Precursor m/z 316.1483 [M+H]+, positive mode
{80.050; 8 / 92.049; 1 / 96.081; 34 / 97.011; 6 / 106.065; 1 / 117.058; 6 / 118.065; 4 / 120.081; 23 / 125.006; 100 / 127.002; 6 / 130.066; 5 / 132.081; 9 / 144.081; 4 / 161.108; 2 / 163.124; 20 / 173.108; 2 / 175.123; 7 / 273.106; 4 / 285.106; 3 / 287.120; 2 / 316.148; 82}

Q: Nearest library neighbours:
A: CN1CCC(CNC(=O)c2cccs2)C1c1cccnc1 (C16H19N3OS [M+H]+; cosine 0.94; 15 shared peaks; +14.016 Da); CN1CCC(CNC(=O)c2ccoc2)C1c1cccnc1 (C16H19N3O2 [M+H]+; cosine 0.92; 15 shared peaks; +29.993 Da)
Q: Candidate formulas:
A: C17H21N3OS (+1.6 ppm), C16H23ClFNO2 (+2.8 ppm), C15H23FNO3P (+3.4 ppm), C12H27FNO3PS (-7.3 ppm); 34 CHNOPSFCl formulas within 10 ppm
Q: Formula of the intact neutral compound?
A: C17H21N3OS
Q: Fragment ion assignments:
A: 125.006 C6H5OS+; 120.081 C8H10N+; 96.081 C6H10N+
Q: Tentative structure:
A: Cc1ccc(C(=O)NCC2CCN(C)C2c2cccnc2)s1
Q: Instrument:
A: Bruker timsTOF Pro 2
Q: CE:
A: 20/40/60 eV combined
Q: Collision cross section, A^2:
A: 176.5
